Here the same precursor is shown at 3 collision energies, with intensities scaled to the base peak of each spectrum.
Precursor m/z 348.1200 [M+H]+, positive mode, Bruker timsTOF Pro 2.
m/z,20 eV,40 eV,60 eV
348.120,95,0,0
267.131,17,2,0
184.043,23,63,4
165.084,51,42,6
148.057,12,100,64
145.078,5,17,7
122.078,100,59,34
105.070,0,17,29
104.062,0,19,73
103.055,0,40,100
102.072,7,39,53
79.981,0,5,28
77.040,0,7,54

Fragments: 267.131 C14H17F2N2O+, 165.084 C6H11F2N2O+, 148.057 C6H8F2NO+, 145.078 C6H10FN2O+, 122.078 C5H10F2N+, 102.072 C5H9FN+, 79.981 H2NO2S+
Formula: C14H19F2N3O3S
Smiles: CC(NC(=O)N1CCCC1C(F)F)c1cccc(S(N)(=O)=O)c1
